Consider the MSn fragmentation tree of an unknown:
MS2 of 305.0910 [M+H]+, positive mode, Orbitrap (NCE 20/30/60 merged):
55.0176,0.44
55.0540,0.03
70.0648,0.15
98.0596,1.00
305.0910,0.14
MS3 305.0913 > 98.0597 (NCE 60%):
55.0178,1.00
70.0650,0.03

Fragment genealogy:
C13H13F4N2O2+ -(C8H5F4NO)-> C5H8NO+
FORMULA	C13H12F4N2O2
SMILES	O=C1CCCC(C(=O)Nc2ccc(F)c(C(F)(F)F)c2)N1
